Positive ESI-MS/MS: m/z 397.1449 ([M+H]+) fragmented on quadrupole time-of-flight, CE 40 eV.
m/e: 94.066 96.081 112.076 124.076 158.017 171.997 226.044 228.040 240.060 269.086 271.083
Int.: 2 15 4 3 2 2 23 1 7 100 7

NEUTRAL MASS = 396.1364
FORMULA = C18H22ClFN4O3
RDBE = 9
SMILES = C1CN(Cc2nc(C(C)OC)no2)CCC1C(=O)Nc1ccc(F)c(Cl)c1
